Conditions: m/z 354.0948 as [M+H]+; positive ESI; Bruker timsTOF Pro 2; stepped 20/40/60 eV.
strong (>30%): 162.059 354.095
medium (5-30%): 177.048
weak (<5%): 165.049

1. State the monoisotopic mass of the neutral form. 353.0868
2. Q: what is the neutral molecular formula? C15H19N3O3S2
3. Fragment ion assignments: 177.048 C9H9N2S+; 162.059 C6H12NO2S+
4. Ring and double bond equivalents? 8
5. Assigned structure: Cc1ccc2nc(NC(=O)CN(C)C3CCS(=O)(=O)C3)sc2c1
6. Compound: 2-[(1,1-dioxo-1lambda6-thiolan-3-yl)(methyl)amino]-N-(6-methyl-1,3-benzothiazol-2-yl)acetamide
